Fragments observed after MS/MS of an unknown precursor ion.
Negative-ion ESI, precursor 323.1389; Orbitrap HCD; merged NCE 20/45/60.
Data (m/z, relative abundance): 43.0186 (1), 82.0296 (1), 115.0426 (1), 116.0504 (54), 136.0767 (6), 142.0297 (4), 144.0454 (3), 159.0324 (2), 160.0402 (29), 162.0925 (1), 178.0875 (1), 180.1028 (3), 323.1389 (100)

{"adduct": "[M-H]-", "formula": "C19H20N2O3", "class": "Indolecarboxylic acids and derivatives", "smiles": "O=C(OC1CC2CC3CC(C1)N2CC3=O)c1c[nH]c2ccccc12", "name": "dolasetron"}
